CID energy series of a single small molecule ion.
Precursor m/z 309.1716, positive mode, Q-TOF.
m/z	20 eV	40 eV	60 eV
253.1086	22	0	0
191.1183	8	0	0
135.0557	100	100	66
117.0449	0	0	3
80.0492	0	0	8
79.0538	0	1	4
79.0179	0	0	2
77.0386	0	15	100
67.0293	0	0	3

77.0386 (C6H5+) becomes the base peak at high energy, while 135.0557 (C7H7N2O+) holds that role at low energy.
{"adduct": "[M+H]+", "formula": "C18H20N4O", "smiles": "CC(C)(C)n1nc(C(=O)Nc2ccccc2C#N)cc1C1CC1"}
